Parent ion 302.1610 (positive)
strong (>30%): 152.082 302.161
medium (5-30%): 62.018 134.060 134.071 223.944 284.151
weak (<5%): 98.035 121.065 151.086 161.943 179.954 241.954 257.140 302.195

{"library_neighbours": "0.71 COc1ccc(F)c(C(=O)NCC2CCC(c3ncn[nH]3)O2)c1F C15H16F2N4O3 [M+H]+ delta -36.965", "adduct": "[M+H]+", "formula": "C15H19N5O2", "precursor_ion": "C15H20N5O2+", "smiles": "CCc1cnccc1C(=O)NCC1CCC(c2ncn[nH]2)O1", "instrument": "Orbitrap ID-X", "collision_energy": "NCE 20"}
